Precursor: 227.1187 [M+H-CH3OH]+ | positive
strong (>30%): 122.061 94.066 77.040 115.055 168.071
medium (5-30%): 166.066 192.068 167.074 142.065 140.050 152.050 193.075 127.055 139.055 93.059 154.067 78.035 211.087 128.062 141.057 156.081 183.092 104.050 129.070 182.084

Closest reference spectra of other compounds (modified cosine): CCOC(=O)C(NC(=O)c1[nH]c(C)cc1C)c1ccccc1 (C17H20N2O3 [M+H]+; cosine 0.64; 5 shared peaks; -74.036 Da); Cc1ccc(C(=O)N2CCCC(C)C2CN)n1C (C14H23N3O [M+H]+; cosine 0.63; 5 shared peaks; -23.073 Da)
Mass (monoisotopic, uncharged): 258.1368
Formula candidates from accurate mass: C12H19FN2O3 (-1.3 ppm), C7H20ClFN6O (+2.0 ppm), C15H18N2O2 (+3.1 ppm); 14 CHNOPSFCl formulas within 10 ppm
Formula: C15H18N2O2
Give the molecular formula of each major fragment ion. 193.075 C13H9N2+; 192.068 C13H8N2+; 122.061 C7H8NO+; 94.066 C6H8N+; 77.040 C6H5+
Structure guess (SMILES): c1(NC(=O)c2ccc(C)n2C)cccc(COC)c1
Instrument: Bruker timsTOF Pro 2
Which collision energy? 60 eV
